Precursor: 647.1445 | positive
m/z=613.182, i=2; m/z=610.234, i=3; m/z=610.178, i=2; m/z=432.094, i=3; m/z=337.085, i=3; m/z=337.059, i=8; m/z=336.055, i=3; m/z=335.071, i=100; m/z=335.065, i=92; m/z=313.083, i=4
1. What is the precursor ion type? [2M+Na]+
2. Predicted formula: C13H16N2O5S
3. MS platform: Bruker timsTOF Pro 2
4. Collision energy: stepped 20/40 eV
5. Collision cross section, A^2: 227.6
